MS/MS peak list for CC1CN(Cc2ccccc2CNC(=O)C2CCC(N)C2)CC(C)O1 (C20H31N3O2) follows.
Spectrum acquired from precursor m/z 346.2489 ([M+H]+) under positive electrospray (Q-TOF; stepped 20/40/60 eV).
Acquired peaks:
67.054|3, 77.039|8, 79.055|2, 91.054|12, 93.070|20, 103.054|3, 105.070|18, 111.092|2, 112.076|6, 118.065|22, 120.081|21, 121.065|9, 146.060|6, 213.139|6, 214.123|28, 218.154|15, 231.149|6, 235.181|6, 346.250|100.
